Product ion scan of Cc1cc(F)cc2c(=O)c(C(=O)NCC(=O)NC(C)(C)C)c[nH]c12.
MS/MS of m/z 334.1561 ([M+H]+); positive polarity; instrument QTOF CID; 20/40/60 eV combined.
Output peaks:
strong (>30%): 204.046 [C11H7FNO2+] 233.073 [C12H10FN2O2+] 261.068 [C13H10FN2O3+]
medium (5-30%): 148.057 [C9H7FN+] 176.052 [C10H7FNO+]
weak (<5%): 101.039 160.057 [C10H7FN+] 334.156 [C17H21FN3O3+]
Ion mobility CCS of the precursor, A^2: 183.6
